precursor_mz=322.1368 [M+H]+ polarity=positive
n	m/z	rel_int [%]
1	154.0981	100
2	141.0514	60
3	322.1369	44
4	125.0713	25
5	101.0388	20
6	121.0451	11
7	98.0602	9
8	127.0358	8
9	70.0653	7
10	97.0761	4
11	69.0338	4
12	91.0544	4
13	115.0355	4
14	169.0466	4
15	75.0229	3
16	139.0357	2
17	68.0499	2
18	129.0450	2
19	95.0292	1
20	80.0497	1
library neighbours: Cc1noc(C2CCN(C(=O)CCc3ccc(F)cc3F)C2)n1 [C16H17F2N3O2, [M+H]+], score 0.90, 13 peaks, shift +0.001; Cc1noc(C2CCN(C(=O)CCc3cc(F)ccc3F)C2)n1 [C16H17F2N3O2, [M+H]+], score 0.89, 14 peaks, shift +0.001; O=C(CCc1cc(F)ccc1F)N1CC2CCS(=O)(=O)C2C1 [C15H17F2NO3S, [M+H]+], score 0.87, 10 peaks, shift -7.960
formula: C16H17F2N3O2
groups: amide, benzene ring, pyrrolidine, aryl fluoride
smiles: N1(C(=O)CCc2cccc(F)c2F)CCC(c2nc(C)no2)C1
instrument: Bruker timsTOF Pro 2
collision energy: 20/40/60 eV combined
ccs: 168.9
